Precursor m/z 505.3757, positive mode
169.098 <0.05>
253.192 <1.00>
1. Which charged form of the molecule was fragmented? [2M+H]+
2. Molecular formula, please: C14H24N2O2
3. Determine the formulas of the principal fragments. 253.192 C14H25N2O2+; 169.098 C8H13N2O2+
4. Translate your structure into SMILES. CC1CC(=O)NC(C(=O)NC2C(C)(C)C2(C)C)C1
5. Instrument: Bruker timsTOF Pro 2
6. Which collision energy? 20 eV
7. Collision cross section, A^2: 229.3
